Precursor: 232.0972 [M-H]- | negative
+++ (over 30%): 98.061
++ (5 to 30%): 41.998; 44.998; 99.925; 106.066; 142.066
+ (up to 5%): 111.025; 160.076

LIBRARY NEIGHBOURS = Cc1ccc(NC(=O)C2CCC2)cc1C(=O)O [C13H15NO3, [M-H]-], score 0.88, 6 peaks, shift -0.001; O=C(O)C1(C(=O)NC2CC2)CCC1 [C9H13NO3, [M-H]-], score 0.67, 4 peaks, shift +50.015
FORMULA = C13H15NO3
FRAGMENTS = 142.066 C10H8N-; 98.061 C5H8NO-; 41.998 CNO-
DIAGNOSTIC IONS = 41.998 = cyanate
NAME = 3-[(cyclobutylcarbonyl)amino]-4-methylbenzoic acid
SMILES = Cc1ccc(C(=O)O)cc1NC(=O)C1CCC1
INSTRUMENT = Orbitrap ID-X
COLLISION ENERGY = NCE 60%
